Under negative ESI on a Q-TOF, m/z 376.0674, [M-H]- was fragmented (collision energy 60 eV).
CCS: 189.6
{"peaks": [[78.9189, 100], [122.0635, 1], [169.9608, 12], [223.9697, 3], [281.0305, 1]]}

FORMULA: C17H20BrN3O2
FRAGMENTS: 223.9697 C9H7BrNO-, 169.9608 C6H5BrN-, 78.9189 Br-
DIAGNOSTIC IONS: 78.9189 = bromide
GROUPS: amide, tertiary amine, benzene ring, piperidine, aryl bromide, alkyne
SMILES: C#CCNC(=O)CN1CCC(C(=O)Nc2ccc(Br)cc2)CC1
NAME: N-(4-bromophenyl)-1-{[(prop-2-yn-1-yl)carbamoyl]methyl}piperidine-4-carboxamide
